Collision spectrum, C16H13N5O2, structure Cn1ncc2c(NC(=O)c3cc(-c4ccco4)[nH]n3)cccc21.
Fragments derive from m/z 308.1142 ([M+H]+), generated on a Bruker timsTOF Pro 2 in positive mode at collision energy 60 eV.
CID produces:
77.0387, int 0.57 C6H5+
78.0338, int 0.35
105.0338, int 0.48
106.0289, int 1.00
133.0401, int 0.13 C7H5N2O+
133.0638, int 0.25
159.0432, int 0.13
161.0351, int 0.37 C8H5N2O2+
